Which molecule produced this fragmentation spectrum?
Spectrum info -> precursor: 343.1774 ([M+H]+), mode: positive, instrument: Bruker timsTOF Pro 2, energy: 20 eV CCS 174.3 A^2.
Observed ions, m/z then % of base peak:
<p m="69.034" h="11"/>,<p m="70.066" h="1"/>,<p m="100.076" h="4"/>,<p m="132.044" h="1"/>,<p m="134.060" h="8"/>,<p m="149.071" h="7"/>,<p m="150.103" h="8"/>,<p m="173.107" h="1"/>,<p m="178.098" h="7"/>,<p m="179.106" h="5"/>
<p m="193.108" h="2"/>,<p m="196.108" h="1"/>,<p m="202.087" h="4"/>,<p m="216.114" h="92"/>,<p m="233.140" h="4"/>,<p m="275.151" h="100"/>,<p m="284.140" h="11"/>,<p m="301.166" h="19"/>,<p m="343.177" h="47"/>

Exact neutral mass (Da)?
342.1692
Formula, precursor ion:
C18H23N4O3+
Fragment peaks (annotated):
301.166 C16H21N4O2+; 275.151 C14H19N4O2+; 216.114 C12H14N3O+
Which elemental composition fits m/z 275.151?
C14H19N4O2+
Identify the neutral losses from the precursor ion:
C2H2O (ketene) to 301.166
Provide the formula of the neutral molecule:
C18H22N4O3
Equivalents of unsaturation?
10
Which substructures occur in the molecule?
amide, benzene ring
SMILES:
CC(=O)NC(C)(C)c1noc(-c2ccccc2N(C)C(=O)C2CC2)n1
